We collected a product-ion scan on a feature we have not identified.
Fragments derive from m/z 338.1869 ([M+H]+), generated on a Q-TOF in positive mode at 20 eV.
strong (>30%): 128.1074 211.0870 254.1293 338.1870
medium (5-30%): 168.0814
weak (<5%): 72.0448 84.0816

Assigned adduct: [M+H]+. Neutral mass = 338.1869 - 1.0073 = 337.1796 Da.
Exam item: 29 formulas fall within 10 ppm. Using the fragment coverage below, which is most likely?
C11H25FN7O2P +1.4 ppm, 100%
C20H23N3O2 +1.8 ppm, 100%
C10H21F2N9O2 +3.0 ppm, 100%
C12H27N5O4S +3.7 ppm, 94%
Fragment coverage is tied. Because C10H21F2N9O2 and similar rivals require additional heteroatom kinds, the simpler C20H23N3O2 is chosen (+1.8 ppm; RDBE 11).
My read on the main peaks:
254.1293 C15H16N3O+, loss of C5H8O
211.0870 C13H11N2O+, loss of C7H13NO
168.0814 C12H10N+, loss of C8H14N2O2
128.1074 C7H14NO+, loss of C13H10N2O
For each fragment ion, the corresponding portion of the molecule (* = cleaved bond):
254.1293 *CCN(*)C(=O)NCc1cccc(-c2ccccn2)c1
211.0870 *C(=O)NCc1cccc(-c2ccccn2)c1
168.0814 *Cc1cccc(-c2ccccn2)c1
128.1074 *N1CCOCC1C1CC1
Assigned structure O=C(NCc1cccc(-c2ccccn2)c1)N1CCOCC1C1CC1; molecular formula C20H23N3O2.
